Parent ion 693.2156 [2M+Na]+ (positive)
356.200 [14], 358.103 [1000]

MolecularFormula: C18H16F3NO2. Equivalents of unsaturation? 10. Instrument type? Bruker timsTOF Pro 2. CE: 20 eV. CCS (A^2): 254.5.
